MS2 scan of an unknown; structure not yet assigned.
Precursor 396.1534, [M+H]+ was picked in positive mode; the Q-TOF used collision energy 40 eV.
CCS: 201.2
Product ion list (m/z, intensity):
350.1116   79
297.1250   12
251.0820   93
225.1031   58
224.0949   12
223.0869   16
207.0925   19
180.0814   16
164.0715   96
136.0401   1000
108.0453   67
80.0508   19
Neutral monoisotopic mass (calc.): 395.1457
Exercise: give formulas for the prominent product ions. 350.1116 C17H15F3N3O2+, 251.0820 C15H11N2O2+
m/z 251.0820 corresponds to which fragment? C15H11N2O2+
Which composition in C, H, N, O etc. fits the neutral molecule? C19H20F3N3O3
Unsaturation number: 10
Can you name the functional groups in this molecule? amide; benzene ring; pyridine; trifluoromethyl
Tentative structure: CCOc1nc(C)ccc1C(=O)Nc1cc(C(=O)NCC(F)(F)F)ccc1C
Known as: 2-ethoxy-6-methyl-N-{2-methyl-5-[(2,2,2-trifluoroethyl)carbamoyl]phenyl}pyridine-3-carboxamide
